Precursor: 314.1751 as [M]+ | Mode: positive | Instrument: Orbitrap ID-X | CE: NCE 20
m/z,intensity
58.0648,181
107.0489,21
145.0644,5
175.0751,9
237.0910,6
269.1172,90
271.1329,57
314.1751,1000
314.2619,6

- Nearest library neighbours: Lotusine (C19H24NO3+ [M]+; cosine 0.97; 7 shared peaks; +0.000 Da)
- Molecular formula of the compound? C19H24NO3+
- Exercise: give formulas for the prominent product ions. 271.1329 C17H19O3+, 269.1172 C17H17O3+, 58.0648 C3H8N+
- Diagnostic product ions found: 107.0489 = hydroxybenzyl; 58.0648 = dimethyliminium
- What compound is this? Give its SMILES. COc1cc2c(cc1O)C(Cc1ccc(O)cc1)[N+](C)(C)CC2
- What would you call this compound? Magnocurarine
